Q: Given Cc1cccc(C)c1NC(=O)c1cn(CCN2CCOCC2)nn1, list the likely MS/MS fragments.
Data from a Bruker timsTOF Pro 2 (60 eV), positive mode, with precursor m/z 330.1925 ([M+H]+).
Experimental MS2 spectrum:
peak_mz | Abund | label
---: | ---: | ---:
185.071 | 0.05 | 
155.060 | 0.06 | 
147.068 | 0.05 | C7H7N4+
144.083 | 0.07 | 
131.073 | 0.12 | C9H9N+
130.066 | 0.10 | C9H8N+
128.062 | 0.07 | 
117.057 | 0.07 | C8H7N+
115.054 | 0.04 | 
114.091 | 1.00 | C6H12NO+
100.076 | 0.64 | C5H10NO+
98.061 | 0.05 | C5H8NO+
86.096 | 0.08 | C5H12N+
84.081 | 0.23 | C5H10N+
70.065 | 0.52 | C4H8N+
68.050 | 0.09 | C4H6N+
Collision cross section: 192.5
